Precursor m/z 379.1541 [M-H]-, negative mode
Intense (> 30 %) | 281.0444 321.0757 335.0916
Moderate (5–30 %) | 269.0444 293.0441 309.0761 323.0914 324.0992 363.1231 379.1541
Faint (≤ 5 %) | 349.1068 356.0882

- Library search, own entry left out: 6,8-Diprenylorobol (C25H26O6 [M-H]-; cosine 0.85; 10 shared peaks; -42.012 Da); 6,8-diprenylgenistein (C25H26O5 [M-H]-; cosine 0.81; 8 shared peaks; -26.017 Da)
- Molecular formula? C23H24O5
- Which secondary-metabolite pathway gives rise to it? Shikimates and Phenylpropanoids > Xanthones
- SMILES: CC(C)=CCc1c(O)c(CC=C(C)C)c2oc3c(O)cccc3c(=O)c2c1O
- Which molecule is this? 8-Desoxygartanin
- Most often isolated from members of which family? Clusiaceae
- Which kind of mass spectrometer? Orbitrap ID-X
- Energy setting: NCE 60%
